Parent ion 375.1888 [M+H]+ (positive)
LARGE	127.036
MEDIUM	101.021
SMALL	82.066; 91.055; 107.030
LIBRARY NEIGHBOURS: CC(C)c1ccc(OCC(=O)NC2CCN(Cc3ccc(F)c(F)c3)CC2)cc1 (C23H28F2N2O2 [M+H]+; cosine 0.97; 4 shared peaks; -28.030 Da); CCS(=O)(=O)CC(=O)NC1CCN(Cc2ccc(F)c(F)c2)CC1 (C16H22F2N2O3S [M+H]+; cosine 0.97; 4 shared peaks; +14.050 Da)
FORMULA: C21H24F2N2O2
FRAGMENTS: 127.036 C7H5F2+
GROUPS: amide, tertiary amine, benzene ring, piperidine, aryl fluoride
SMILES: N(C(=O)COc1ccc(C)cc1)C1CCN(Cc2ccc(F)c(F)c2)CC1
INSTRUMENT: Bruker timsTOF Pro 2
COLLISION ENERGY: 60 eV
CCS: 194.0
